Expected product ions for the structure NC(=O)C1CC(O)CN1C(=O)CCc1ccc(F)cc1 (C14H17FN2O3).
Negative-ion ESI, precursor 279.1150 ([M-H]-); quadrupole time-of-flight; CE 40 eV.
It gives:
| m/z | rel. int. |
|---|---|
| 129.067 | 100 |
| 121.045 | 49 |
| 127.050 | 17 |
| 208.078 | 17 |
| 166.069 | 16 |
| 149.042 | 15 |
| 82.027 | 10 |
| 167.058 | 8 |
| 167.052 | 7 |
| 129.113 | 2 |
Collision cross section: 164.1
